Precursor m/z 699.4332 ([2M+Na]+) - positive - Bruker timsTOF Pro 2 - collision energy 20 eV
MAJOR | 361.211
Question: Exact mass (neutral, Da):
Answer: 338.2206
Question: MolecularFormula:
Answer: C18H30N2O4
Question: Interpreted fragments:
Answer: 361.211 C18H30N2NaO4+
